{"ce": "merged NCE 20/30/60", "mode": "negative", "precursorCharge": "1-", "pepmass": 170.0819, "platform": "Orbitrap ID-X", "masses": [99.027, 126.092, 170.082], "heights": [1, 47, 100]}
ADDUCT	[M-H]-
NEUTRAL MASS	171.0895
CANDIDATE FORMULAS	C8H13NO3 (-2.1 ppm)
FORMULA	C8H13NO3
PRECURSOR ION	C8H12NO3-
FRAGMENTS	126.092 C7H12NO-
NEUTRAL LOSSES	CO2 (carbon dioxide) to 126.092
SMILES	CN1CC(C)(C(=O)O)CCC1=O
